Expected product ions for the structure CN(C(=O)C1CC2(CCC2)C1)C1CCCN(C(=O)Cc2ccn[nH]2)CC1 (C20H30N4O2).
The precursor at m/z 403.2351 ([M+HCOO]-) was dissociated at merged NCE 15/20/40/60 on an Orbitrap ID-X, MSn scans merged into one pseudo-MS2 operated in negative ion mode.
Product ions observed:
mz,intensity
41.9983,29
44.9977,463
51.0239,20
67.0300,132
79.0301,24
81.0456,108
107.0249,464
124.0515,120
124.0767,43
125.0351,34
152.1079,415
204.1140,45
235.1561,38
357.2292,999
